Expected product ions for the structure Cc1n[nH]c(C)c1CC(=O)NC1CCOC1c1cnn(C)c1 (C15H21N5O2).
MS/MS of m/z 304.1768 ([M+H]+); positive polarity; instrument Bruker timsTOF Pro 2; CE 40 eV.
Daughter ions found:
95.062 6 C5H7N2+
109.077 100 C6H9N2+
121.077 5 C7H9N2+
123.093 5 C7H11N2+
133.077 6 C8H9N2+
137.072 9 C7H9N2O+
138.103 12 C7H12N3+
150.103 18 C8H12N3+
151.088 5 C8H11N2O+
168.114 17 C8H14N3O+
